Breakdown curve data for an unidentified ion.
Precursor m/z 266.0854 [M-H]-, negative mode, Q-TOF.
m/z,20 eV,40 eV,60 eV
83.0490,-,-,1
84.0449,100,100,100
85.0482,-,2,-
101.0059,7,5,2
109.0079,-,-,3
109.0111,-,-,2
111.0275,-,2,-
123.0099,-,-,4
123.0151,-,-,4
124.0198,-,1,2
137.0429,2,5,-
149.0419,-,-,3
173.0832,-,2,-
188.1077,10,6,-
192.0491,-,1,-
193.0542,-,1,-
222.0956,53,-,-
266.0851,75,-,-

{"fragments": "222.0956 C12H16NOS-; 84.0449 C4H6NO-", "formula": "C13H17NO3S", "smiles": "Cc1cc(C(C)NC(=O)C2(C(=O)O)CC2)c(C)s1"}
